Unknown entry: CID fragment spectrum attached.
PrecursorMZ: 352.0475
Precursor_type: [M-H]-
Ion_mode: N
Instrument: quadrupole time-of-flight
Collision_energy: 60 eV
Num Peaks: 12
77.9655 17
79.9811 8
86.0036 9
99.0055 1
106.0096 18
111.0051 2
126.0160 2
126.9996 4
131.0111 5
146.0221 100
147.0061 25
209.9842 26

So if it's [M-H]-, the molecule itself is 352.0475 + 1.0073 = 353.0548 Da.
Formula: C13H14F3NO5S, +0.8 ppm, RDBE 6 (one of 118 candidates at 10 ppm).
With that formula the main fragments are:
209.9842 C6H3F3NO2S-, loss of C7H10O3
131.0111 C6H2F3-, loss of C7H11NO5S
79.9811 H2NO2S-, loss of C13H11F3O3
77.9655 NO2S-, loss of C13H13F3O3
Putative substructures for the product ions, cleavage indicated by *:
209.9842 *NS(=O)(=O)c1cc(F)c(F)c(F)c1
131.0111 *c1cc(F)c(F)c(F)c1
79.9811 *NS(*)(=O)=O
77.9655 *NS(*)(=O)=O
Everything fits O=C(O)C1(CNS(=O)(=O)c2cc(F)c(F)c(F)c2)CCOCC1, a C13H14F3NO5S molecule.
Some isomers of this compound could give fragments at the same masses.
